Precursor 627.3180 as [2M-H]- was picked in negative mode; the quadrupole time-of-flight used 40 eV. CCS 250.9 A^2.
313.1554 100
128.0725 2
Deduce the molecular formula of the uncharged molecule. C18H22N2O3
List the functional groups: carboxylic acid; amide; benzene ring; indole; piperidine
Putative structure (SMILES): O=C(O)C1CCN(C(=O)CCCc2c[nH]c3ccccc23)CC1
